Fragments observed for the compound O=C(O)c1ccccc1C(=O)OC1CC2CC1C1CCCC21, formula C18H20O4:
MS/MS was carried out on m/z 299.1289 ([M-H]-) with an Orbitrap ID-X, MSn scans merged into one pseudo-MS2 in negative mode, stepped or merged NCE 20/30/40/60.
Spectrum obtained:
75.024; 0.29 <C6H3->
77.039; 0.07 <C6H5->
81.034; 0.90 <C5H5O->
103.019; 0.07 <C7H3O->
119.050; 0.05 <C8H7O->
121.029; 0.86 <C7H5O2->
147.008; 0.17 <C8H3O3->
149.096; 0.92 <C10H13O->
151.112; 0.68 <C10H15O->
227.143; 0.09 <C16H19O->
255.138; 0.36 <C17H19O2->
299.127; 1.00 <C18H19O4->
